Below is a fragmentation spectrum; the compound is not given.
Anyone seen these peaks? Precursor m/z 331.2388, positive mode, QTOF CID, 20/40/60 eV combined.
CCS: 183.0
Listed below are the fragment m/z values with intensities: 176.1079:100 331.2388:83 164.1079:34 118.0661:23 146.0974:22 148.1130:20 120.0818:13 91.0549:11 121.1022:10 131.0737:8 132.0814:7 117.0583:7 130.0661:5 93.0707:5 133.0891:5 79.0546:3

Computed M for [M+H]+: 331.2388 - 1.0073 = 330.2315
Searched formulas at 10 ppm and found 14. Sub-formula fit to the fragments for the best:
C20H30N2O2 +2.4 ppm, 100%
C15H31ClN6 +5.0 ppm, 56%
C15H28F2N6 -8.6 ppm, 43%
Top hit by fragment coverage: C20H30N2O2 [+2.4 ppm, RDBE 7]
Product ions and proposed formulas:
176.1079 C11H14NO+, loss of C9H17NO
164.1079 C10H14NO+, loss of C10H17NO
148.1130 C10H14N+, loss of C10H17NO2
146.0974 C10H12N+, loss of C10H19NO2
120.0818 C8H10N+, loss of C12H21NO2
118.0661 C8H8N+, loss of C12H23NO2
91.0549 C7H7+, loss of C13H24N2O2; benzyl/tropylium
Substructures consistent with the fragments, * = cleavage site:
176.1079 *Cc1ccccc1N1CCOCC1
164.1079 *c1ccccc1N1CCOCC1
91.0549 *Cc1ccccc1*
Spectrum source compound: O=C(CCC1CCCCC1)NCc1ccccc1N1CCOCC1, C20H30N2O2.
